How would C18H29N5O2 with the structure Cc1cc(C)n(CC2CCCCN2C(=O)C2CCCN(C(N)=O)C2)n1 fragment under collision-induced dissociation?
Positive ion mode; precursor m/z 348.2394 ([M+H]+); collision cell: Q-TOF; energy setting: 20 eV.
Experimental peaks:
+++ > 30 %: 252.171 / 348.240
++ 5–30 %: 98.096 / 194.165 / 209.164 / 305.234 / 331.212
+ ≤ 5 %: 220.145
CCS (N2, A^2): 177.2
